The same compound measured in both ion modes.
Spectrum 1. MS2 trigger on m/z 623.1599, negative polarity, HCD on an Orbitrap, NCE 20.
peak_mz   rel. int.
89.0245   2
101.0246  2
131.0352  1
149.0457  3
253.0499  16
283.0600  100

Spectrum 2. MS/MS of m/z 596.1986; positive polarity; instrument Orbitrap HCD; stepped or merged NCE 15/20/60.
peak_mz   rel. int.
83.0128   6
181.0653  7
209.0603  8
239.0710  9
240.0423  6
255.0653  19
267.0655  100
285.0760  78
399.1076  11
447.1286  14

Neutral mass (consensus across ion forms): 578.1617 from 623.1599 as [M+HCOO]-, 578.1648 from 596.1986 as [M+NH4]+
1. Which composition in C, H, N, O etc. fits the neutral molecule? C27H30O14
2. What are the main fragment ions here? from the [M+NH4]+ precursor, 447.1286 C22H23O10+; 399.1076 C21H19O8+; 285.0760 C16H13O5+; 267.0655 C16H11O4+; 255.0653 C15H11O4+
3. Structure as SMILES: COc1c(CO)c(OC2OC(COC3OCC(O)C(O)C3O)C(O)C(O)C2O)cc2c1C(=O)c1ccccc1C2=O
4. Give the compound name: damnacanthol-3-O-beta-primeveroside
5. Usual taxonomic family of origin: Rubiaceae
